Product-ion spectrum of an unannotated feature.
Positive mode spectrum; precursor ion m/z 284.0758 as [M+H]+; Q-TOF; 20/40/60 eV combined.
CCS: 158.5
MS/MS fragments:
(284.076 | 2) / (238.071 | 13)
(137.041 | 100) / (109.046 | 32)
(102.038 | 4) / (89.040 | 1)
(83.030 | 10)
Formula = C13H14FNO3S
Smiles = Cc1ccc(F)c(C(=O)NC2(C(=O)O)CCSC2)c1
